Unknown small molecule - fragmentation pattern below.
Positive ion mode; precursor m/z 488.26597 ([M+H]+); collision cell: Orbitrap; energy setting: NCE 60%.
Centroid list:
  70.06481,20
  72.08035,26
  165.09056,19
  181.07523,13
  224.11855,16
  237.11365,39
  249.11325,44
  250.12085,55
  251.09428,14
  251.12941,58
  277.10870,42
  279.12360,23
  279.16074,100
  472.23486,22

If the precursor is [M+H]+, then M = 488.26597 - 1.0073 = 487.2587 Da.
Even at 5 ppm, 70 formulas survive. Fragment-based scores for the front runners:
C28H33N5O3 +0.7 ppm, 100%
C26H38N3O4P -2.7 ppm, 95%
C22H34N9O2P +2.8 ppm, 100%
Equal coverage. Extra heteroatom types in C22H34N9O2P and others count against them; C28H33N5O3 stands (+0.7 ppm, RDBE 15).
The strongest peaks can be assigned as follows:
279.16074 C17H19N4+, loss of C11H15NO3
277.10870 C16H13N4O+, loss of C12H21NO2
251.12941 C15H15N4+, loss of C13H19NO3
249.11325 C15H13N4+, loss of C13H21NO3
237.11365 C14H13N4+, loss of C14H21NO3
Assigned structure COc1cc(CCNC(=O)Cn2cc(-c3ccccc3)c3ncnc(N(CC)CC)c32)ccc1OC; molecular formula C28H33N5O3.
